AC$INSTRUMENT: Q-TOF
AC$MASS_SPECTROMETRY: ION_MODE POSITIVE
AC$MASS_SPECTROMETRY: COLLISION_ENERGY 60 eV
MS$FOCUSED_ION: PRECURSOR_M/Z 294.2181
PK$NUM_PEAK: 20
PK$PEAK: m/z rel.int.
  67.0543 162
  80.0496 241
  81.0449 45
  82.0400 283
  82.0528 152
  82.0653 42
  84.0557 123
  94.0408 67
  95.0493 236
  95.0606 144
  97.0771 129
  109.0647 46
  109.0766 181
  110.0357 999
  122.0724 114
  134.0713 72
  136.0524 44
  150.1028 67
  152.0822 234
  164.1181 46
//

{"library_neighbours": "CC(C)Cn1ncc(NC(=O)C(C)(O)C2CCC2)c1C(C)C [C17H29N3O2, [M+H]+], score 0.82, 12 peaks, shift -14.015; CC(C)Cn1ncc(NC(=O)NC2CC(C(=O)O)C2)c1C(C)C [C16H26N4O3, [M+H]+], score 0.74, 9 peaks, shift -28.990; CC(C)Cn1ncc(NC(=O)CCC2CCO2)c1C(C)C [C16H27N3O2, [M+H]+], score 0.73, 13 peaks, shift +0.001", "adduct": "[M+H]+", "neutral_mass": "293.2103", "formula": "C16H27N3O2", "precursor_ion": "C16H28N3O2+", "fragments": "152.0822 C7H10N3O+; 109.0766 C6H9N2+; 95.0493 C6H7O+; 80.0496 C5H6N+; 67.0543 C5H7+", "smiles": "n1cc(NC(=O)C(O)C2CCC2)c(C(C)C)n1CC(C)C"}
